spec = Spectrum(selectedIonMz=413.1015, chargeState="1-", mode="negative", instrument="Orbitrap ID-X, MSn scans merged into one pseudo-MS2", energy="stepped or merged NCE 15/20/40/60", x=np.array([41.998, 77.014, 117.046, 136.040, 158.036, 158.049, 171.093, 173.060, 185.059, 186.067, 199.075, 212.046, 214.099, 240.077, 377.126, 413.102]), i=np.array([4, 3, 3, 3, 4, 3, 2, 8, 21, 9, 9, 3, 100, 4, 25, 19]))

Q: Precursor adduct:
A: [M+Cl]-
Q: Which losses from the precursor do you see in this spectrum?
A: ClH (hydrogen chloride) to 377.126
Q: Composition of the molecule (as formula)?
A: C20H18N4O4
Q: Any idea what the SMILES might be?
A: c12cc(NC(=O)Nc3ccc4c(c3)OCO4)ccc1nc1n(c2=O)CCCC1
Q: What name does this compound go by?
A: 3-(2H-1,3-BENZODIOXOL-5-YL)-1-{11-OXO-6H,7H,8H,9H,11H-PYRIDO[2,1-B]QUINAZOLIN-2-YL}UREA
